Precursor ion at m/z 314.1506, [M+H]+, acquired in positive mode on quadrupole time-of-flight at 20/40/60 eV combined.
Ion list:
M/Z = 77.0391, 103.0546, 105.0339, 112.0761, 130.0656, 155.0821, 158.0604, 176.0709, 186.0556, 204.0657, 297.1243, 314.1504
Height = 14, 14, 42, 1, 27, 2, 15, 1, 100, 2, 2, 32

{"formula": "C17H19N3O3", "smiles": "Cc1nc(C(=O)N2CC(C)C(C(N)=O)C2)c(-c2ccccc2)o1"}
